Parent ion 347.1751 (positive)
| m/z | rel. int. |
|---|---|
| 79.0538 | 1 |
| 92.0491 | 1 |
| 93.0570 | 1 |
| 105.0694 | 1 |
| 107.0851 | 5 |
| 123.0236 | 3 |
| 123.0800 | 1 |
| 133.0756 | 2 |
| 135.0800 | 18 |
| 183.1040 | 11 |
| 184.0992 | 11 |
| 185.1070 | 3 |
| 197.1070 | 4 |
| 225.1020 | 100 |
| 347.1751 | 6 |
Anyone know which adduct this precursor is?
[M+H]+
Formula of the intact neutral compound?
C22H22N2O2
Annotated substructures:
amide, benzene ring, pyridine
Give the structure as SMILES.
Cc1ccc(OCC(=O)Nc2ccc(Cc3ccncc3)cc2)cc1C
Which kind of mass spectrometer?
Orbitrap ID-X
CE:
NCE 45%
